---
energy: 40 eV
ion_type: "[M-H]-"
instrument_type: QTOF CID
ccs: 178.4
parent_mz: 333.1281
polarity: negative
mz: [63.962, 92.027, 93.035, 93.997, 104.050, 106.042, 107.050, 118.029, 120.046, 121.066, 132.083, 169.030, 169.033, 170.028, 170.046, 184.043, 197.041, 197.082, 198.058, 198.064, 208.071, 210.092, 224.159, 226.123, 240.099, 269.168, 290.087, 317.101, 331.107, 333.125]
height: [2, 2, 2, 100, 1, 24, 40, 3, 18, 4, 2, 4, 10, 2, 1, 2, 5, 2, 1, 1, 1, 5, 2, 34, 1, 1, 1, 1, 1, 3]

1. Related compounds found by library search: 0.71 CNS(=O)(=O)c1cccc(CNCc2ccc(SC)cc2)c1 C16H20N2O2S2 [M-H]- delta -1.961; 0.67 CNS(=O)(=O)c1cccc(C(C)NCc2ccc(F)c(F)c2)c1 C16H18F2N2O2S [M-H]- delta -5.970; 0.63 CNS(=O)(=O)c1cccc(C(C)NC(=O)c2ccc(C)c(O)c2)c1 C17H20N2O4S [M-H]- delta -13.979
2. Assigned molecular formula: C17H22N2O3S
3. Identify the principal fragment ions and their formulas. 226.123 C15H16NO-; 107.050 C7H7O-; 93.997 CH4NO2S-
4. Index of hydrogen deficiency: 8
5. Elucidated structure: CNS(=O)(=O)c1cccc(C(C)NCc2cccc(OC)c2)c1
